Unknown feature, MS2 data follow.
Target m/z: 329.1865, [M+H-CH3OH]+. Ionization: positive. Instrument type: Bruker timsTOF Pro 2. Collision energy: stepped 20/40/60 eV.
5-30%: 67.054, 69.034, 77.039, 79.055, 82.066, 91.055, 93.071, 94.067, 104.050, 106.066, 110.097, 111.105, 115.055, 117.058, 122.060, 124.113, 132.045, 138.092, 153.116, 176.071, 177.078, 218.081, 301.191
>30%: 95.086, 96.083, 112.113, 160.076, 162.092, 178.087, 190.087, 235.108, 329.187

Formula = C20H28N2O4
Smiles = COC1C(C)C(NC(=O)COc2ccc(N3CCCC3=O)cc2)C1(C)C
